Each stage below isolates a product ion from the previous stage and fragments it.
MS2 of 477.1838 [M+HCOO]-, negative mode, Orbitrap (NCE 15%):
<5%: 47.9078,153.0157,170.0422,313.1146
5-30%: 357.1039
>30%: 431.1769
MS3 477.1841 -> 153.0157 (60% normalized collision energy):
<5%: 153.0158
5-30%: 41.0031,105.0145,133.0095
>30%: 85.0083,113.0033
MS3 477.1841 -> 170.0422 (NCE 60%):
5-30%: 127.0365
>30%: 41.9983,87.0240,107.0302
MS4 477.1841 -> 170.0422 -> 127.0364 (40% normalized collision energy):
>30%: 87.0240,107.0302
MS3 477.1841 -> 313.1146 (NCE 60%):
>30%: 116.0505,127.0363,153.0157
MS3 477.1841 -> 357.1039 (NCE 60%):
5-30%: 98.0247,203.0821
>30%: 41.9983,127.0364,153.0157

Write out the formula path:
C24H27F2N2O6- -(C16H24N2O5)-> C8H3F2O-
C24H27F2N2O6- -(C16H21NO5)-> C8H6F2NO- -(CHNO)-> C7H5F2-
Formula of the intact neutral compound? C23H26F2N2O4. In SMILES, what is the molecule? CC(NC(=O)Cc1cc(F)cc(F)c1)C(=O)NC(C(=O)OC(C)(C)C)c1ccccc1. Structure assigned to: dapt.
